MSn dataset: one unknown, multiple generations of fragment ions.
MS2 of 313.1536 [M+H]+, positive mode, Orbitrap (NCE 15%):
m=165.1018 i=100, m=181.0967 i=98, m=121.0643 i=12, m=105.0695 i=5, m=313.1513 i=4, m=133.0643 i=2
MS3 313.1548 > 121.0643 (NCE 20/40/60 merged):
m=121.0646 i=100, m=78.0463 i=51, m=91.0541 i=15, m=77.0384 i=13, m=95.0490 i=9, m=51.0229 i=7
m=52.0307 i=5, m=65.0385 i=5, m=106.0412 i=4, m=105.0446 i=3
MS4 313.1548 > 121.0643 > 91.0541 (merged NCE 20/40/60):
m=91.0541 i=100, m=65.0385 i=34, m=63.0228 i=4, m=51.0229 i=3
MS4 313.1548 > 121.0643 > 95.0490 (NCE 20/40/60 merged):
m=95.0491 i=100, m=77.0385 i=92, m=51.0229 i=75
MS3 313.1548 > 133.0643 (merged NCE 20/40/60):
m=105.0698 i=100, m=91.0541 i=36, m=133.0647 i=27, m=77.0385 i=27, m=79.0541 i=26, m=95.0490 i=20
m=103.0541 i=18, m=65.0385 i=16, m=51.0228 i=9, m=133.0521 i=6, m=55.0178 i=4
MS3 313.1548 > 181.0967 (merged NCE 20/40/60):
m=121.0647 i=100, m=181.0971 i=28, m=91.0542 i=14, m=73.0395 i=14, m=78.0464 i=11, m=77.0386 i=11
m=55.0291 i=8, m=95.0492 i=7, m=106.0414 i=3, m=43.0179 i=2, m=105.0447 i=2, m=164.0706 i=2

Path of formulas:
C18H21N2O3+ -(C10H12N2O2)-> C8H9O+ -(CH2O)-> C7H7+
C18H21N2O3+ -(C10H12N2O2)-> C8H9O+ -(C2H2)-> C6H7O+
C18H21N2O3+ -(C9H12N2O2)-> C9H9O+
C18H21N2O3+ -(C9H8O)-> C9H13N2O2+
Formula: C18H20N2O3
Smiles: COc1ccc(CC(=O)NNC(=O)CCc2ccccc2)cc1
